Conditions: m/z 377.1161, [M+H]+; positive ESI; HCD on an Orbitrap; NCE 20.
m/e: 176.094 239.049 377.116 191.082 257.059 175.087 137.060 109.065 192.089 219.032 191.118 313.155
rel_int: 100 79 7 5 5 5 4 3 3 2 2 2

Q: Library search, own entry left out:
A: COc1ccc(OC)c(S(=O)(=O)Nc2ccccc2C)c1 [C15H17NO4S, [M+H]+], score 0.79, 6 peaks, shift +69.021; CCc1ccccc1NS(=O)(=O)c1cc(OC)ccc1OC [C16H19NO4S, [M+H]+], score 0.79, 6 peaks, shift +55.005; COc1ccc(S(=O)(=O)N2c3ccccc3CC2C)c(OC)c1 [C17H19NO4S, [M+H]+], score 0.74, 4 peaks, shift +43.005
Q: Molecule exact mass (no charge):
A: 376.1093
Q: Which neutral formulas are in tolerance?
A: C15H24ClF3O3S (+0.4 ppm), C18H20N2O5S (-1.2 ppm), C18H26ClFOS2 (-2.5 ppm); 67 CHNOPSFCl formulas within 5 ppm
Q: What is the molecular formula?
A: C18H20N2O5S
Q: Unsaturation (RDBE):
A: 10
Q: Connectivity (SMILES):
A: COc1ccc(OC)c(S(=O)(=O)Nc2cccc(N3CCCC3=O)c2)c1
